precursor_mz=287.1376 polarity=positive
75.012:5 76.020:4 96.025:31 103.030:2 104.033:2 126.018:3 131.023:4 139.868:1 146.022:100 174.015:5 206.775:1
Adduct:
[M+H-H2O]+
Formula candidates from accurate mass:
C10H21N6O3P (-1.3 ppm), C14H19F3N2O2 (+3.4 ppm), C14H22F2N2OS (-4.0 ppm); 30 CHNOPSFCl formulas within 10 ppm
Assigned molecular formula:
C14H19F3N2O2
Molecular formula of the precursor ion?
C14H18F3N2O+
Fragmentation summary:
146.022 C6H3F3N+
From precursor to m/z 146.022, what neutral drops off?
C8H15NO
Assigned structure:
CCC(C)(CNC(=O)c1cccnc1C(F)(F)F)C(C)O
Instrument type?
Bruker timsTOF Pro 2
Which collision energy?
60 eV
CCS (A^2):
163.8
